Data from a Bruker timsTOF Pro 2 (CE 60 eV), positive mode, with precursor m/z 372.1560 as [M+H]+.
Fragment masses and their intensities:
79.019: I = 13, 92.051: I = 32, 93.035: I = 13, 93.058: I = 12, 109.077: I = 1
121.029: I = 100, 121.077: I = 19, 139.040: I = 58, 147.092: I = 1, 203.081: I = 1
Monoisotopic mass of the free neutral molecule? 371.1481. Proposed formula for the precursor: C19H22N3O5+. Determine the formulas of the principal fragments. 139.040 C7H7O3+; 121.077 C7H9N2+; 121.029 C7H5O2+; 93.058 C6H7N+; 93.035 C6H5O+; 92.051 C6H6N+; 79.019 C5H3O+. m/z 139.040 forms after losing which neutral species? C12H15N3O2. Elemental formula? C19H21N3O5. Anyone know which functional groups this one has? carboxylic acid; amide; lactam; pyridine; furan. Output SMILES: Cc1oc(CN(C)C(=O)C2CC(=O)N(Cc3ccccn3)C2)cc1C(=O)O.
